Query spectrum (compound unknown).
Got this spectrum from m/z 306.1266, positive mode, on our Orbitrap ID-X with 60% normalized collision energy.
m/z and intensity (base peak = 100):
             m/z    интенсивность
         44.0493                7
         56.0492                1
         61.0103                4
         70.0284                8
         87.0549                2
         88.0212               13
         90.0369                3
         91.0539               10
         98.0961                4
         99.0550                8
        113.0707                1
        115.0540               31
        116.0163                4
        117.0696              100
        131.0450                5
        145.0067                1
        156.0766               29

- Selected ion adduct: [M+H]+
- Anyone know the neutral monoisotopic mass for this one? 305.1198
- Identify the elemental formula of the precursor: C15H20N3O2S+
- Which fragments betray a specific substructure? 91.0539 = benzyl/tropylium
- What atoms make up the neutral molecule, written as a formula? C15H19N3O2S
- Unsaturation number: 8
- Substructures: urea; thioether; benzene ring
- Structure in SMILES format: O=C1NCCN1C(=O)N1CCSC(c2ccccc2)CC1
- Compound: 1-(7-phenyl-1,4-thiazepane-4-carbonyl)imidazolidin-2-one
